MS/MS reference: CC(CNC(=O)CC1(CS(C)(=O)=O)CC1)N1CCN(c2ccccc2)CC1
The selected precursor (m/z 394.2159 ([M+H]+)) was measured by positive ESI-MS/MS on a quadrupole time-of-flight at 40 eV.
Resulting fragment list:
High, > 30 %: 147.0482 232.1012
Mid, 5–30 %: 67.0546 81.0009 152.1077 153.1154 163.1242 175.0434 234.0986
Low, ≤ 5 %: 69.0705 83.0492 95.0494 124.1123 149.0441 203.1544 394.2172
